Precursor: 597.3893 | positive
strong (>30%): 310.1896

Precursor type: [2M+Na]+
What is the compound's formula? C17H25N3O
Can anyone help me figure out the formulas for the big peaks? 310.1896 C17H25N3NaO+
Instrument: Bruker timsTOF Pro 2
Energy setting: 60 eV
Collision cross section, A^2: 238.8
